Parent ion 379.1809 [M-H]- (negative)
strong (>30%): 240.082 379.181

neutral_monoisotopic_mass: 380.1882. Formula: C18H28N4O3S. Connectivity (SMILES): CC1(C)CCCC1NC(=O)N1CCN(c2ccc(S(N)(=O)=O)cc2)CC1. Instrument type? Bruker timsTOF Pro 2. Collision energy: 20 eV. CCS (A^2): 212.8.
